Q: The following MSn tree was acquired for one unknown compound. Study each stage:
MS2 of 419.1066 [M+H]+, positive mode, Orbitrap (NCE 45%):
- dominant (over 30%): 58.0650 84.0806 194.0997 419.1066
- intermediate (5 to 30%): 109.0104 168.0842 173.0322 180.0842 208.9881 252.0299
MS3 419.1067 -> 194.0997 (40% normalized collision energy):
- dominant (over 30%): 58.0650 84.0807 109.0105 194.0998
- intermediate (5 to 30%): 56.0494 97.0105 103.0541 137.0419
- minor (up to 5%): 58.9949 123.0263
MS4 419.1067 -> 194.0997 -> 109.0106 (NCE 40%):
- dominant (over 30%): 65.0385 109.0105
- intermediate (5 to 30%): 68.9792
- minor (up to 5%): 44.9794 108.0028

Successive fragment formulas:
C18H22F3N2O2S2+ -(C7H6F3NO2S)-> C11H16NS+ -(C5H11N)-> C6H5S+
Q: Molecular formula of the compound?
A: C18H21F3N2O2S2
Q: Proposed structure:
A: O=S(=O)(NCCN1CCC(c2cccs2)CC1)c1ccc(C(F)(F)F)cc1
